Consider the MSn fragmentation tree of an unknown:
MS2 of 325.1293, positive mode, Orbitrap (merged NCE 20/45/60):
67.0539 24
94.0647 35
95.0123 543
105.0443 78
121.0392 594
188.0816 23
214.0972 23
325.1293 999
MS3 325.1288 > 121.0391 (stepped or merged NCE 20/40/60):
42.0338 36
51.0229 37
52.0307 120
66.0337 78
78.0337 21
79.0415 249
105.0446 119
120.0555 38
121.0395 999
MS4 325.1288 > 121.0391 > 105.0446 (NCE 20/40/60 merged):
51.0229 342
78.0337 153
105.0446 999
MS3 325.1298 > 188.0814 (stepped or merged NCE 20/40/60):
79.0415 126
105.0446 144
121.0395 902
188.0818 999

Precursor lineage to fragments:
C17H17N4O3+ -(C11H12N2O2)-> C6H5N2O+ -(O)-> C6H5N2+
C17H17N4O3+ -(C7H7NO2)-> C10H10N3O+
Adduct	[M+H]+
Formula	C17H16N4O3
Smiles	O=C(c1ccco1)N1CCCC(c2nc(-c3ccncc3)no2)C1
